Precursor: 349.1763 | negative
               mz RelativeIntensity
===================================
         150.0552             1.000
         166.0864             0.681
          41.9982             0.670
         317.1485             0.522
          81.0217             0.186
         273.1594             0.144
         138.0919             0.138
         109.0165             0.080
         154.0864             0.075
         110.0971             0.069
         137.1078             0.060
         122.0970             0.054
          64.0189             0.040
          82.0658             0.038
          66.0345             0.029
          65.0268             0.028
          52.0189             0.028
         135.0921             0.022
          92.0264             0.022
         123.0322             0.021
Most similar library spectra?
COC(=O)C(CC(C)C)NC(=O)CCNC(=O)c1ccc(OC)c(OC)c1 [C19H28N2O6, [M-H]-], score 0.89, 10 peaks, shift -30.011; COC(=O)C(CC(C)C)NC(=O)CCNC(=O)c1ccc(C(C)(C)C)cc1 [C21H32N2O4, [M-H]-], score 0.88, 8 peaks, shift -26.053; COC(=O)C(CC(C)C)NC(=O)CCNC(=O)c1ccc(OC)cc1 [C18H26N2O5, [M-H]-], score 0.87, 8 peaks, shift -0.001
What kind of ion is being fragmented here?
[M-H]-
What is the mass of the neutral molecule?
350.1842
Formula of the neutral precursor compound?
C18H26N2O5
Precursor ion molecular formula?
C18H25N2O5-
What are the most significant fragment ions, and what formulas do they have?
317.1485 C17H21N2O4-, 166.0864 C9H12NO2-, 150.0552 C8H8NO2-, 81.0217 C4H3NO-, 41.9982 CNO-
Structure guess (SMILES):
COC(=O)C(CC(C)C)NC(=O)CCNC(=O)c1cccc(OC)c1
MS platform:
Orbitrap ID-X, MSn scans merged into one pseudo-MS2
Energy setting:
stepped or merged NCE 15/20/40/60
